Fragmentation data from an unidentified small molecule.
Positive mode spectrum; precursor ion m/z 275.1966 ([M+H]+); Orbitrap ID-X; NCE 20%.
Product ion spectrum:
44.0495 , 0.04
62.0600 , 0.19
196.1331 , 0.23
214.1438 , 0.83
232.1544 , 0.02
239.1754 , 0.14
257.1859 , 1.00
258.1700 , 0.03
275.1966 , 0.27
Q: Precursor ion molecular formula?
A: C13H27N2O4+
Q: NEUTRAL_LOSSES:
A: H2O (water) to 257.1859, H4O2 (two waters) to 239.1754
Q: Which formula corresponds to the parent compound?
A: C13H26N2O4
Q: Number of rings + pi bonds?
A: 2
Q: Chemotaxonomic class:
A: Organonitrogen compounds / Amines
Q: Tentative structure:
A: O=C(CCCCCCCC(=O)NCCO)NCCO
Q: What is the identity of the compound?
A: Adelmidrol
